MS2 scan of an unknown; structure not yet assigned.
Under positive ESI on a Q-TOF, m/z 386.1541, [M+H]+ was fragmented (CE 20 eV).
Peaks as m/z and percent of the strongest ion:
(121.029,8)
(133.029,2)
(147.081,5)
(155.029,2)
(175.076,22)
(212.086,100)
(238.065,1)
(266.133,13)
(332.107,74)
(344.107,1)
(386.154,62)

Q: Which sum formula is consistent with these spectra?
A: C20H23N3O3S
Q: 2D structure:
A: C1CC1COc1ccccc1C(=O)N1CCN(C(=O)c2cscn2)C(C)C1
